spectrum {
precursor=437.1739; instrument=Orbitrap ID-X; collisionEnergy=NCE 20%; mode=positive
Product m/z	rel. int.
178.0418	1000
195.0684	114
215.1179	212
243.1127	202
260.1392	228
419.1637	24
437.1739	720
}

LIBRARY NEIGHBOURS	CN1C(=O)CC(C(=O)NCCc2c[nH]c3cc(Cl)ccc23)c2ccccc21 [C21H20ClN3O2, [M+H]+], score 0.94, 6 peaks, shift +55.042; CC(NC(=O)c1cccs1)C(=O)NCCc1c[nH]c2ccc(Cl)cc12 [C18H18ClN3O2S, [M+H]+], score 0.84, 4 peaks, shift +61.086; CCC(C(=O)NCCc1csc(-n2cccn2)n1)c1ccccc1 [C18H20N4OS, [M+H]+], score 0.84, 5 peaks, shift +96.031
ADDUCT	[M+H]+
NEUTRAL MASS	436.1666
CANDIDATE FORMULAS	C24H25ClN4O2 (0.0 ppm), C11H26F2N8O6S (+0.5 ppm), C19H22F2N6O4 (-1.0 ppm), C12H28ClF2N8O3P (-2.8 ppm); 107 CHNOPSFCl formulas within 5 ppm
FORMULA	C24H25ClN4O2
FRAGMENTS	260.1392 C14H18N3O2+; 215.1179 C13H15N2O+; 178.0418 C10H9ClN+
SMILES	CC(C)Cn1nc(CC(=O)NCCc2c[nH]c3ccc(Cl)cc23)c2ccccc2c1=O
